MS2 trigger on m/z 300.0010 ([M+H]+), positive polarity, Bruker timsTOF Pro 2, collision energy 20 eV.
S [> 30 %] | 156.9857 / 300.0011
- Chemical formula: C11H7ClFN3O2S
- SMILES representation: NC(=O)c1cnc(NC(=O)c2ccc(F)cc2Cl)s1
